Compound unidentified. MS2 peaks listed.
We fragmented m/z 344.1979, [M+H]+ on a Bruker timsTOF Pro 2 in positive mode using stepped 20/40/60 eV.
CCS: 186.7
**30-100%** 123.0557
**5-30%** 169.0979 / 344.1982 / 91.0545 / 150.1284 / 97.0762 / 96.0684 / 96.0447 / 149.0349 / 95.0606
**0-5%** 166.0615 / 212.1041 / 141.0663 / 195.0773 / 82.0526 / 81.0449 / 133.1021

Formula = C19H25N3O3
Smiles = CCOC(=O)c1cc(NC(=O)NC(C)CCc2ccccc2)cn1C
